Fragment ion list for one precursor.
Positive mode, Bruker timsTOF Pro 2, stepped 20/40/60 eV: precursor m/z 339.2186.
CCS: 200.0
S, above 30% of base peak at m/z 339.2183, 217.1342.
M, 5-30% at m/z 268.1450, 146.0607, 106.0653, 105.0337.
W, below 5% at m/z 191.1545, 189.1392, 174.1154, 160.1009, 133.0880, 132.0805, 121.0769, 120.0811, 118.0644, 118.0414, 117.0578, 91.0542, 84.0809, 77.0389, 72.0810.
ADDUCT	[M+H]+
FORMULA	C20H26N4O
SMILES	CCN1CCN(c2ccc(C(=O)NC(C)c3ccncc3)cc2)CC1
